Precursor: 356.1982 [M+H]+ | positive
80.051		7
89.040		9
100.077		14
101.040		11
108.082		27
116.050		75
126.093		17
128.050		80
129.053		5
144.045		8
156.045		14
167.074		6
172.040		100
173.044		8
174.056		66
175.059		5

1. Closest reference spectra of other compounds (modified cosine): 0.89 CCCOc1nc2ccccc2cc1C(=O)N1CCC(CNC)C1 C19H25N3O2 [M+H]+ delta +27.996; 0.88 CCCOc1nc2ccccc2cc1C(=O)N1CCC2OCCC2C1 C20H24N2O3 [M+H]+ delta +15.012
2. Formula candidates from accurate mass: C20H25N3O3 (+3.7 ppm), C15H34ClN3S2 (+7.5 ppm), C10H29N9OS2 (-7.7 ppm); 42 CHNOPSFCl formulas within 10 ppm
3. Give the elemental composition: C20H25N3O3
4. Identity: (3R)-1-[1-(2-propoxyquinoline-3-carbonyl)azetidin-3-yl]pyrrolidin-3-ol
5. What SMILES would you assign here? CCCOc1nc2ccccc2cc1C(=O)N1CC(N2CCC(O)C2)C1
6. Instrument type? Bruker timsTOF Pro 2
7. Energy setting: 60 eV
8. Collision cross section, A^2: 191.2
